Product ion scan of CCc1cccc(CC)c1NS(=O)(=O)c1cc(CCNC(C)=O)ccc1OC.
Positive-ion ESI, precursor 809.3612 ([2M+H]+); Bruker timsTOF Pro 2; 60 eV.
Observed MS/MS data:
115.0544	2
133.0663	2
134.0964	13
148.1107	4
149.1201	100
150.0928	3
164.1067	2
346.1482	39
